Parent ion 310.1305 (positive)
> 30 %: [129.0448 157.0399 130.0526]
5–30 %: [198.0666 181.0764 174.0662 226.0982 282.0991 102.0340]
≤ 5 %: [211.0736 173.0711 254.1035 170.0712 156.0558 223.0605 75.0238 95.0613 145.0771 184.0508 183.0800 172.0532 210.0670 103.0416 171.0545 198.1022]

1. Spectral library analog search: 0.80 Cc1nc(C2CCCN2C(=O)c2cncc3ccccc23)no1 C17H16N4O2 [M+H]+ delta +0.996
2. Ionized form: [M+H]+
3. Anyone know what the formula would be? C16H15N5O2
4. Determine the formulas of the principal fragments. 198.0666 C11H8N3O+, 174.0662 C9H8N3O+, 157.0399 C9H5N2O+, 130.0526 C8H6N2+, 129.0448 C8H5N2+
5. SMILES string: Cc1nc(C2(NC(=O)c3ccnc4ccncc34)CCC2)no1
6. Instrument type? Bruker timsTOF Pro 2
7. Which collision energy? 40 eV
